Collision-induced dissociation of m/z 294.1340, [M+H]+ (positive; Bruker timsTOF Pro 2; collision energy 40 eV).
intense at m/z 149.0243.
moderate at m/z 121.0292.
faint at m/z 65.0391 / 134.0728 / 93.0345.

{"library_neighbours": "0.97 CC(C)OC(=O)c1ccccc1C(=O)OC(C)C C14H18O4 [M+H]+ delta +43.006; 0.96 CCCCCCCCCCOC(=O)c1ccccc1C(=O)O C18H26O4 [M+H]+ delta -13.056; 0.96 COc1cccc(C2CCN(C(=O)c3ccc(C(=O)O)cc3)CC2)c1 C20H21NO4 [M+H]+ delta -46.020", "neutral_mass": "293.1263", "formula": "C15H19NO5", "precursor_ion": "C15H20NO5+", "groups": "carboxylic acid; amide; benzene ring", "smiles": "CC(C)CN(CCC(=O)O)C(=O)c1cccc2c1OCO2"}
